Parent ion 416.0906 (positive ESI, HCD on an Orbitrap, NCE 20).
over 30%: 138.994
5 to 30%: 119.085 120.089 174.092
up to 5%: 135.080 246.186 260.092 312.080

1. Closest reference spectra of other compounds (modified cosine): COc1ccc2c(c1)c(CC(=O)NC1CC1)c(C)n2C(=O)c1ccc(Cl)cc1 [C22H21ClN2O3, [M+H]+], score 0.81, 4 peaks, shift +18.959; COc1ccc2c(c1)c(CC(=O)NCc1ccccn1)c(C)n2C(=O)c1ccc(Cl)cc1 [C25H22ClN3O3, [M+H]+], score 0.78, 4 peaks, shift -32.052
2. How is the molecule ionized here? [M+H]+
3. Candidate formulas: C20H10FN7O3 (+1.0 ppm), C14H20F2NO9P (-2.5 ppm), C21H18ClNO6 (+2.6 ppm); 108 CHNOPSFCl formulas within 5 ppm
4. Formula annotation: C21H18ClNO6
5. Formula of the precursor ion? C21H19ClNO6+
6. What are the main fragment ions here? 312.080 C18H15ClNO2+, 174.092 C11H12NO+, 138.994 C7H4ClO+
7. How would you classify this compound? Benzoylindoles
8. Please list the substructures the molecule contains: carboxylic acid; ester; methoxy; benzene ring; indole; aryl chloride
9. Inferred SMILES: COc1ccc2c(c1)c(CC(=O)OCC(=O)O)c(C)n2C(=O)c1ccc(Cl)cc1
10. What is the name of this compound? acemetacin
